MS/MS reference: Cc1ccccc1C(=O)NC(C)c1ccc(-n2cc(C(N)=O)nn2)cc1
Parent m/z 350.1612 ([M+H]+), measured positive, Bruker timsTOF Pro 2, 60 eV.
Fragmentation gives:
#m/z | abundance
193.153 | 9
142.064 | 12
139.024 | 9
137.067 | 37
130.060 | 34
128.050 | 40
120.082 | 100
117.069 | 94
103.055 | 33
91.052 | 74
82.999 | 9
78.048 | 60
Collision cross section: 213.2
